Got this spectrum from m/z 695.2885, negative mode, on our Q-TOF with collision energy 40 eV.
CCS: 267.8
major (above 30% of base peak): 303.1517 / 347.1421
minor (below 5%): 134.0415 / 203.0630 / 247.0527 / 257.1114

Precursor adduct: [2M-H]-. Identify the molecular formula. C18H21FN2O4. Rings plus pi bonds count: 9. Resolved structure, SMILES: CCOC1CC(NC(=O)c2cc3cc(F)ccc3[nH]2)(C(=O)O)C1(C)C. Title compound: 3-ethoxy-1-(5-fluoro-1H-indole-2-amido)-2,2-dimethylcyclobutane-1-carboxylic acid.
